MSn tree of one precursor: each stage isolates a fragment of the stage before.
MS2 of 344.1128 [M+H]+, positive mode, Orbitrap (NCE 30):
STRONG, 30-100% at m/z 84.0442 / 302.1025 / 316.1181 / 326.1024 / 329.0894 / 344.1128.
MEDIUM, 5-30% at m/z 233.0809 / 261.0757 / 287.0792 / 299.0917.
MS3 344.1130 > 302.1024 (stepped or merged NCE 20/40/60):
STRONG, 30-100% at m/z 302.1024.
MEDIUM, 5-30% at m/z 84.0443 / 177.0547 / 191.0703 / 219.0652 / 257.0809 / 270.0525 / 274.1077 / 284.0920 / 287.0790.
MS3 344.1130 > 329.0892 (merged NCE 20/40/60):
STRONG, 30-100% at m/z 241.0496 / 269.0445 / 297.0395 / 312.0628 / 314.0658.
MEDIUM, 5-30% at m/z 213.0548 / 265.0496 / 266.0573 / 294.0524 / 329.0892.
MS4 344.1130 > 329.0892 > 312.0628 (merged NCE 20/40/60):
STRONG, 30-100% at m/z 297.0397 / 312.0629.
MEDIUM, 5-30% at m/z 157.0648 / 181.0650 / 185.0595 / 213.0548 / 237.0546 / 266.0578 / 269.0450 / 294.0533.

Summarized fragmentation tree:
C18H18NO6+ -(C2H2O)-> C16H16NO5+
C18H18NO6+ -(CH3)-> C17H15NO6+ -(H3N)-> C17H12O6+
What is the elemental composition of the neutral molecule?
C18H17NO6
What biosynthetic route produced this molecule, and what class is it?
Polyketides; Aromatic polyketides
Translate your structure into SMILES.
CC(=O)c1c(O)c(C)c(O)c2c1OC1=CC(=O)C(=C(C)N)C(=O)C12C
Annotated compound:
Usenamine A
